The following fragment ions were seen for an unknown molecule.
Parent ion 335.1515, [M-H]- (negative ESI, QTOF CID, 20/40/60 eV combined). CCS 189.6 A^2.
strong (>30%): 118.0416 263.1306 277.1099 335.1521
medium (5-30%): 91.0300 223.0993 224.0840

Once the [M-H]- adduct is accounted for, M = 335.1515 + 1.0073 = 336.1588 Da.
Neutral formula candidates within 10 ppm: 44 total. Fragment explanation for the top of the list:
C19H20N4O2 +0.4 ppm, 100%
C9H18F2N10O2 +1.6 ppm, 100%
C17H25N2O3P -4.5 ppm, 100%
Fragment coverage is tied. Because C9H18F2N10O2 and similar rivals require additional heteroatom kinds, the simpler C19H20N4O2 is chosen (+0.4 ppm; RDBE 12).
Interpretation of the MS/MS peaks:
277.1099 C16H13N4O-, loss of C3H6O
263.1306 C16H15N4-, loss of C3H4O2
223.0993 C13H11N4-, loss of C6H8O2
118.0416 C6H4N3-, loss of C13H15NO2
Bond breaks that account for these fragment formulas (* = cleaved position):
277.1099 *C(C)C(=O)Nc1ccc(Cc2nnc3ccccn23)cc1
223.0993 *Nc1ccc(Cc2nnc3ccccn23)cc1
118.0416 *c1nnc2ccccn12
Structure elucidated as C=CCOC(C)C(=O)Nc1ccc(Cc2nnc3ccccn23)cc1; its formula is C19H20N4O2.
